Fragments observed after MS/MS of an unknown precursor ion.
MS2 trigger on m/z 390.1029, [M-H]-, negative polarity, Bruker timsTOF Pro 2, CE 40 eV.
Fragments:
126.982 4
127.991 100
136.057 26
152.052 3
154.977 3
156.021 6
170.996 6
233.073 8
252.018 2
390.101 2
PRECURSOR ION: C19H18ClFN3O3-
FORMULA: C19H19ClFN3O3
GROUPS: amide; lactam; benzene ring; pyridine; aryl fluoride; aryl chloride
SMILES: CCOc1ncc(C(=O)NC2CCN(Cc3ccc(F)cc3)C2=O)cc1Cl
